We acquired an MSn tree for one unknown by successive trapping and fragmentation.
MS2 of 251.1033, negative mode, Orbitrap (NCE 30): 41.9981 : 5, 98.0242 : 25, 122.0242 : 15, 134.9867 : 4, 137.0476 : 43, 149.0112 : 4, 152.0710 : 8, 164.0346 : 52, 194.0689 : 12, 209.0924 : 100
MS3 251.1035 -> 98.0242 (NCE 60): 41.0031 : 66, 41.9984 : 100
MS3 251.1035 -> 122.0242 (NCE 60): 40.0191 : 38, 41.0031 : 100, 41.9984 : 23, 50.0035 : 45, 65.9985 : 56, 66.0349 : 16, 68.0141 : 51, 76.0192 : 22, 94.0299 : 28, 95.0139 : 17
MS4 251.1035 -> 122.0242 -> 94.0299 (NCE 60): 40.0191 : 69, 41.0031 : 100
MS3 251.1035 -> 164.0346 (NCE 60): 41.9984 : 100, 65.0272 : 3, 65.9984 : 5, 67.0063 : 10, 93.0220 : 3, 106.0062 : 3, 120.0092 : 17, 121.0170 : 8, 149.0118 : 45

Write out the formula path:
C12H15N2O4- -(C8H11NO2)-> C4H4NO2-
C12H15N2O4- -(C4H9NO)-> C8H6NO3-
1. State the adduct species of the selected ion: [M-H]-
2. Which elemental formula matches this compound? C12H16N2O4
3. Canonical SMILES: COc1ccc(OC)cc1NC(=O)CNC(C)=O
